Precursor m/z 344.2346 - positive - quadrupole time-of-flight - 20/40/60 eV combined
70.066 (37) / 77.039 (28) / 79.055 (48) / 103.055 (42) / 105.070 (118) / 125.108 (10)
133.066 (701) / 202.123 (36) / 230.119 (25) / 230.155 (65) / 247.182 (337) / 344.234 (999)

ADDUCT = [M+H]+
NEUTRAL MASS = 343.2260
FORMULA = C20H29N3O2
FRAGMENTS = 247.182 C15H23N2O+, 133.066 C9H9O+, 105.070 C8H9+
SMILES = C1(CNC(=O)C2CCCN2)CCCN(C(=O)c2ccc(CC)cc2)C1
